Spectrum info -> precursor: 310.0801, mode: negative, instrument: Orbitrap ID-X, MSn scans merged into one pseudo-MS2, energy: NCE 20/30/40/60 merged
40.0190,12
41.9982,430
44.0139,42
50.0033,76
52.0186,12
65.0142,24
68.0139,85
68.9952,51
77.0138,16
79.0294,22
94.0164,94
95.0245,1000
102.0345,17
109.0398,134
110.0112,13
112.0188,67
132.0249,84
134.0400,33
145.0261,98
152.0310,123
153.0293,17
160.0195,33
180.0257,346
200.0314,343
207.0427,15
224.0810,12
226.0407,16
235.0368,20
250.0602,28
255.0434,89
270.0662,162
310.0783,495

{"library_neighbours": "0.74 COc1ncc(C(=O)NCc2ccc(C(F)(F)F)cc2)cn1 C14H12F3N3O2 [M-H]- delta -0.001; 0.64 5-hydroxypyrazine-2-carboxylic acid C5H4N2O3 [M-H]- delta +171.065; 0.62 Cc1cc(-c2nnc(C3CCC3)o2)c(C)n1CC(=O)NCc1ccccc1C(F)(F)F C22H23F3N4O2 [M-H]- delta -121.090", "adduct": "[M-H]-", "formula": "C14H12F3N3O2", "precursor_ion": "C14H11F3N3O2-", "groups": "amide; methoxy; benzene ring; pyrimidine; trifluoromethyl", "name": "2-METHOXY-N-{[2-(TRIFLUOROMETHYL)PHENYL]METHYL}PYRIMIDINE-5-CARBOXAMIDE", "smiles": "n1cc(C(=O)NCc2ccccc2C(F)(F)F)cnc1OC"}
